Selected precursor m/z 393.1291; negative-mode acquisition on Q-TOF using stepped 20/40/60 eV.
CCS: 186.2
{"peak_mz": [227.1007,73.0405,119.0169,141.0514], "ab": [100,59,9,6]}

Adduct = [M+HCOO]-
Formula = C15H22F2N2O3S
Groups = sulfone; urea; benzene ring; aryl fluoride
Name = 1-[2-(3,4-difluorophenyl)propyl]-3-(1-methanesulfonylpropan-2-yl)-3-methylurea
Smiles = O=S(C)(=O)CC(C)N(C)C(=O)NCC(C)c1ccc(F)c(F)c1
